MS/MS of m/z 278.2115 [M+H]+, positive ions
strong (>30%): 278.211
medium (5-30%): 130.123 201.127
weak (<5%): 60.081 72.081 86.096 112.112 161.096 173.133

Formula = C17H27NO2
Rdbe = 5
Class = Benzenoids / Indanes
Groups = alcohol, secondary amine, benzene ring
Smiles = Cc1ccc(OCC(O)C(C)NC(C)C)c2c1CCC2
Name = Zenidolol
Instrument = Orbitrap ID-X
Collision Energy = NCE 20
